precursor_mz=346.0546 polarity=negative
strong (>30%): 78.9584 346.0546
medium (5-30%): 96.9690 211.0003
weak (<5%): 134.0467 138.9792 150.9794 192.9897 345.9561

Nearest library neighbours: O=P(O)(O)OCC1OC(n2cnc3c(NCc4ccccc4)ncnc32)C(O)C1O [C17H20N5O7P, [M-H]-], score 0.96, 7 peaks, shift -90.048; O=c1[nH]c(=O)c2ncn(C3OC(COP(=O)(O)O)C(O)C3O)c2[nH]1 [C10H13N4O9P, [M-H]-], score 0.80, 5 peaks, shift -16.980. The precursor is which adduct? [M-H]-. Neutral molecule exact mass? 347.0631. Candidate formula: C10H14N5O7P. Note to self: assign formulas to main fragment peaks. 134.0467 C5H4N5-; 96.9690 H2O4P-; 78.9584 O3P-. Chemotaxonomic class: Nucleosides, nucleotides, and analogues > Purine nucleotides > Purine ribonucleotides. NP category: Carbohydrates / Nucleosides / Purine nucleos(t)ides. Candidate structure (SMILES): Nc1ncnc2c1ncn2C1OC(COP(=O)(O)O)C(O)C1O. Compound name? 5'-adenylic acid. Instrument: Orbitrap ID-X. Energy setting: 20% (normalized).
